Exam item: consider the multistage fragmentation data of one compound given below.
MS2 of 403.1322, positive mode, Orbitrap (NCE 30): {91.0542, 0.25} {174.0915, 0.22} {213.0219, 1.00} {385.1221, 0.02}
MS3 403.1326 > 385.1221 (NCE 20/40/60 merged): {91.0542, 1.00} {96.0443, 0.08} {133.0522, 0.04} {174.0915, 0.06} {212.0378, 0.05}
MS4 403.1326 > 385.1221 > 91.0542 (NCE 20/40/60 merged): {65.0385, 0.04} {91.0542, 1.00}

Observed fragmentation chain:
C20H23N2O5S+ -(H2O)-> C20H21N2O4S+ -(C13H14N2O4S)-> C7H7+
ADDUCT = [M+H]+
FORMULA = C20H22N2O5S
SMILES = c1c(S(C)(=O)=O)ccc(OC)c1C(=O)NC1CCN(Cc2ccccc2)C1=O
